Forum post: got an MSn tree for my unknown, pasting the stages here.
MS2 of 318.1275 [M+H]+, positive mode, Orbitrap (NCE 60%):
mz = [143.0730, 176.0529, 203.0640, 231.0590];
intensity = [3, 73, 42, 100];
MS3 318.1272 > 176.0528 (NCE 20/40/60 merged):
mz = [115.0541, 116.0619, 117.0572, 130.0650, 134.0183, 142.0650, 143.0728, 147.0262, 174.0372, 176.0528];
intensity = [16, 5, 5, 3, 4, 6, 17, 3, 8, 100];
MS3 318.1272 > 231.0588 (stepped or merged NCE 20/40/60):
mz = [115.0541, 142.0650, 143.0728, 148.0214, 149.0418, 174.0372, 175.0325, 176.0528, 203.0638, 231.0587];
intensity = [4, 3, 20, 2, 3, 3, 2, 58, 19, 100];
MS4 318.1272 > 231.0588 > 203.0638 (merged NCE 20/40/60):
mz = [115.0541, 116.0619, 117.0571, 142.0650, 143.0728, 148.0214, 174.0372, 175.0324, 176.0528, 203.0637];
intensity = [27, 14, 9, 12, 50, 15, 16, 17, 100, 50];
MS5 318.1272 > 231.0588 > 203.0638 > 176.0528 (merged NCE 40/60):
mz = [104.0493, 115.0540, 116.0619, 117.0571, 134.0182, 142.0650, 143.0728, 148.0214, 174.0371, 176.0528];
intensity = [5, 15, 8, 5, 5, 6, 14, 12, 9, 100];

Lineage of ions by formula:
C16H20N3O2S+ -(C4H9NO)-> C12H11N2OS+ -(CO)-> C11H11N2S+ -(CHN)-> C10H10NS+
formula	C16H19N3O2S
smiles	Nc1nc2sc3c(c2cc1C(=O)N1CCOCC1)CCCC3
